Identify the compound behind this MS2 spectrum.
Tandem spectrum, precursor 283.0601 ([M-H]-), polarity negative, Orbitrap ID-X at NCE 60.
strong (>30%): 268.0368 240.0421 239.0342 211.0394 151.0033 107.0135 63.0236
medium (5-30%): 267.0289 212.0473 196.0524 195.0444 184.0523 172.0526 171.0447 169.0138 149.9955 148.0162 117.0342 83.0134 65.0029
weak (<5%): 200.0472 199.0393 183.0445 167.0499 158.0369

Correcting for [M-H]-, the parent compound comes out at 283.0601 + 1.0073 = 284.0674 Da.
Within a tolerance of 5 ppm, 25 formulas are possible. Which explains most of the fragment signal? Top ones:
C9H9FN6O4 +1.6 ppm, 73%
C14H14F2O2S -3.1 ppm, 98%
C16H12O5 -3.9 ppm, 100%
C7H14FN4O5P -4.3 ppm, 93%
C8H14ClFN4O4 -4.9 ppm, 74%
Candidate C16H12O5 preferred (-3.9 ppm, RDBE 11); candidates such as C14H14F2O2S achieve the same coverage only with more heteroatom kinds.
Fragment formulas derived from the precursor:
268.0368 C15H8O5-, loss of a methyl radical (CH3)
267.0289 C15H7O5-, loss of CH4
240.0421 C14H8O4-, loss of C2H3O
239.0342 C14H7O4-, loss of C2H4O
151.0033 C7H3O4-, loss of C9H8O; flavonoid A-ring RDA ion (1,3A-)
148.0162 C8H4O3-, loss of C8H7O2
117.0342 C8H5O-, loss of C8H6O4
63.0236 C5H3-, loss of C11H8O5
Putative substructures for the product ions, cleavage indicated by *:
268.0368 *Oc1ccc(-c2cc(=O)c3c(O)cc(O)cc3o2)cc1
267.0289 *Oc1ccc(-c2cc(=O)c3c(O)cc(O)cc3o2)cc1
Biosynthetic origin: Shikimates and Phenylpropanoids / Flavonoids / Flavones
Spectrum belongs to acacetin (C16H12O5); structure given as COc1ccc(-c2cc(=O)c3c(O)cc(O)cc3o2)cc1.
